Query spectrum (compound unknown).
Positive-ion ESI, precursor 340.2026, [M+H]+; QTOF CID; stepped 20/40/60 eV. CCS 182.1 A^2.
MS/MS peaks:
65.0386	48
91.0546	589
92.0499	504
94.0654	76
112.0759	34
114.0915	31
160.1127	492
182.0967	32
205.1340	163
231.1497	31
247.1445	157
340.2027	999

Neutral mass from [M+H]+: 340.2026 - 1.0073 = 339.1953 Da.
Within 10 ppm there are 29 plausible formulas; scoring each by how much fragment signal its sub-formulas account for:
C17H26FN3O3 -1.5 ppm, 99%
C20H25N3O2 +1.9 ppm, 100%
C13H22FN9O +6.5 ppm, 91%
C17H29N3O2S -8.0 ppm, 99%
Candidate C20H25N3O2 preferred (+1.9 ppm, RDBE 10); candidates such as C17H26FN3O3 achieve the same coverage only with more heteroatom kinds.
Proposed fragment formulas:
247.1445 C14H19N2O2+, loss of C6H7N
205.1340 C12H17N2O+, loss of C8H9NO
160.1127 C11H14N+, loss of C9H12N2O2
92.0499 C6H6N+, loss of C14H20N2O2
91.0546 C7H7+, loss of C13H19N3O2; benzyl/tropylium
Fragmentation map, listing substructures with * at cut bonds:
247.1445 *N(CCO)C1CCCN(Cc2ccccc2)C1=O
205.1340 *CCCC(*)N(CCO)Cc1cccnc1
92.0499 *Cc1cccnc1
91.0546 *Cc1ccccc1
Hit: 1-benzyl-3-[(2-hydroxyethyl)[(pyridin-3-yl)methyl]amino]piperidin-2-one, C20H25N3O2, O=C1C(N(CCO)Cc2cccnc2)CCCN1Cc1ccccc1
A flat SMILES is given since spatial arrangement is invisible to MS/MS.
